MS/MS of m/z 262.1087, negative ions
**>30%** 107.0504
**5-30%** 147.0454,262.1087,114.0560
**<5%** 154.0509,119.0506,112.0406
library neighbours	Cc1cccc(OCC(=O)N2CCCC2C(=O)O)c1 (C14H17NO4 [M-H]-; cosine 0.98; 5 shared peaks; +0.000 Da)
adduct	[M-H]-
neutral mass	263.1158
candidate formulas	C14H17NO4 (+0.8 ppm), C7H17N7O2S (-1.8 ppm), C15H18FNS (+6.0 ppm), C7H14FN7O3 (+6.7 ppm), C12H22FNS2 (-6.8 ppm); 14 CHNOPSFCl formulas within 10 ppm
formula	C14H17NO4
fragments	147.0454 C9H7O2-, 114.0560 C5H8NO2-, 107.0504 C7H7O-
rdbe	7
name	(2R)-1-[2-(4-methylphenoxy)acetyl]pyrrolidine-2-carboxylic acid
smiles	Cc1ccc(OCC(=O)N2CCCC2C(=O)O)cc1
instrument	Bruker timsTOF Pro 2
collision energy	20 eV
ccs	166.2
